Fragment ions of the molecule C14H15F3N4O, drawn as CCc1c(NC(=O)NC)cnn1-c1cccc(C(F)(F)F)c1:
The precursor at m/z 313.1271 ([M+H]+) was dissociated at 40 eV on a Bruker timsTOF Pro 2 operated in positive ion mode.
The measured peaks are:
Mass;height %;label
122.048;13;C6H6N2O+
170.082;8;
172.040;16;
198.055;12;
199.058;18;
200.067;21;
211.050;9;C10H6F3N2+
212.068;22;
219.073;19;C12H9F2N2+
226.069;15;
227.064;14;
239.080;38;C12H10F3N2+
254.054;21;C11H7F3N3O+
262.079;9;C13H10F2N3O+
267.062;21;C12H8F3N3O+
282.086;100;C13H11F3N3O+
CCS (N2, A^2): 172.3
